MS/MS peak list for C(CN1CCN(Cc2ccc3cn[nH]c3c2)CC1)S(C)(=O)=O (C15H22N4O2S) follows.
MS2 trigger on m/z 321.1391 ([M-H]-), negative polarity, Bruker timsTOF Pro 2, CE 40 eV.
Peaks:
ions <- data.frame(mz = c(78.9864, 105.0019, 130.0535, 158.0710, 158.0749, 170.0735, 199.0988, 215.1304, 321.1352),
  rel_int = c(20, 5, 100, 3, 2, 12, 31, 81, 3))
